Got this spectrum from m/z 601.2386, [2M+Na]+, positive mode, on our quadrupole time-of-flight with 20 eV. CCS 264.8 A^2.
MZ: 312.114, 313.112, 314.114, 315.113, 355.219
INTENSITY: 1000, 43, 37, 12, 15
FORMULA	C15H19N3OS
